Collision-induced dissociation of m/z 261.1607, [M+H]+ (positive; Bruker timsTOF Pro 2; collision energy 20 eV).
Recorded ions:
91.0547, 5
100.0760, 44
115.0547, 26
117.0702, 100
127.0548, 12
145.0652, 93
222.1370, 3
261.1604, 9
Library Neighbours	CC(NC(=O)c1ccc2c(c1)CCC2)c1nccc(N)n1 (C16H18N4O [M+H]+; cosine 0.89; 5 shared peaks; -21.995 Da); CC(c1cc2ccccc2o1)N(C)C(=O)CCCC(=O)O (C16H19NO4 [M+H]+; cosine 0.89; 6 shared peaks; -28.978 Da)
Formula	C15H20N2O2
Fragments	145.0652 C10H9O+, 127.0548 C10H7+, 117.0702 C9H9+, 115.0547 C9H7+, 100.0760 C5H10NO+
Diagnostic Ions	91.0547 = benzyl/tropylium
Smiles	C#CCOc1ccccc1CNC(=O)N(C)C(C)C
Name	3-methyl-1-{[2-(prop-2-yn-1-yloxy)phenyl]methyl}-3-(propan-2-yl)urea
